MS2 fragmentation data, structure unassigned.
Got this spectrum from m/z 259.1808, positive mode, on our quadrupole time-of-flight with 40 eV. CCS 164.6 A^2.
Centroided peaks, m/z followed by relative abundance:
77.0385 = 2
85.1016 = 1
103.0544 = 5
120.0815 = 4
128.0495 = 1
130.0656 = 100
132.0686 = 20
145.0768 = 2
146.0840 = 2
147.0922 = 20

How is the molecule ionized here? [M+H]+
What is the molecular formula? C16H22N2O
Which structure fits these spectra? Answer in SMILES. c1ccc2[nH]c(C)c(NC(=O)CC(CC)CC)c2c1
